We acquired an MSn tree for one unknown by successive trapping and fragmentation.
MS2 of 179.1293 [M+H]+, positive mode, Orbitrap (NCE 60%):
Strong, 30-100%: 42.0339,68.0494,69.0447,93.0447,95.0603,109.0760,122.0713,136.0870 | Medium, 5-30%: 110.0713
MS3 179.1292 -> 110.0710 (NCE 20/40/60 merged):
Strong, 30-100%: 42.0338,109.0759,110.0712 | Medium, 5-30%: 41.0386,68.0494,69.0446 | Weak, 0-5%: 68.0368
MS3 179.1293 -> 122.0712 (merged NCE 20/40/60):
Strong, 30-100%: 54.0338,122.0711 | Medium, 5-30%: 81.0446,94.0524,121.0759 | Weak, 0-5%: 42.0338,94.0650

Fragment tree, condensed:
C9H15N4+ -(C4H7N)-> C5H8N3+
C9H15N4+ -(C3H7N)-> C6H8N3+
{"formula": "C9H14N4", "smiles": "Cc1nccc(N2CCNCC2)n1"}
